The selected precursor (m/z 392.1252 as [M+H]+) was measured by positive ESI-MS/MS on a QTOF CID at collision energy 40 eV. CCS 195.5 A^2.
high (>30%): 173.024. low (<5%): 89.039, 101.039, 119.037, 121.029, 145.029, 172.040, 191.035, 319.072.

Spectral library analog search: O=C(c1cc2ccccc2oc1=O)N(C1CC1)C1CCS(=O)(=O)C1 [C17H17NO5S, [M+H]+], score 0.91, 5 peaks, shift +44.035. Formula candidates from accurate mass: C21H17N3O5 (+2.8 ppm), C16H15F2N7O3 (-6.4 ppm), C15H28ClF2NO2S2 (-9.9 ppm); 142 CHNOPSFCl formulas within 10 ppm. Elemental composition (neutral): C21H17N3O5. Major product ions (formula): 173.024 C10H5O3+, 172.040 C10H6NO2+, 101.039 C8H5+. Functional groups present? amide, benzene ring. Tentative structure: CC(C)Oc1ccc(-c2nonc2NC(=O)c2cc3ccccc3oc2=O)cc1.
